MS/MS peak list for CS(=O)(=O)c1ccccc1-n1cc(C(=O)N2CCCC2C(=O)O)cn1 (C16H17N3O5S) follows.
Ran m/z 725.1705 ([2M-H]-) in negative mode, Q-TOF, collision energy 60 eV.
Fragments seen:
strong (>30%): 180.012 221.039 [C10H9N2O2S-] 291.081 [C14H15N2O3S-]
medium (5-30%): 114.056 [C5H8NO2-] 137.073 156.014 170.028
Ion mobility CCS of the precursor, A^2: 243.1
